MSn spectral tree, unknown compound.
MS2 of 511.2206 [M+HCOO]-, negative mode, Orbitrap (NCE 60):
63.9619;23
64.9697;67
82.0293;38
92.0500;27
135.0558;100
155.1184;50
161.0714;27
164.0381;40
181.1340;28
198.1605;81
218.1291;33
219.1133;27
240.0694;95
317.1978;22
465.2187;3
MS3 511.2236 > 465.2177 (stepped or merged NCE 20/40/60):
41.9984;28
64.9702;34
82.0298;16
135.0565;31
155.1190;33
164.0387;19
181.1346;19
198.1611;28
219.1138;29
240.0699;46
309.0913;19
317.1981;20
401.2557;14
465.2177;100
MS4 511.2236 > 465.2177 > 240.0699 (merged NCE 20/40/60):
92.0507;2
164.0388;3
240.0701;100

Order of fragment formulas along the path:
C23H35N4O7S- -(CH2O2)-> C22H33N4O5S- -(C11H19N3O2)-> C11H14NO3S-
- What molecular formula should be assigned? C22H34N4O5S
- Give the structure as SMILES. CCC(C)NC(=O)CN1CCN(C(=O)c2ccc(S(=O)(=O)NCC3CCCO3)cc2)CC1
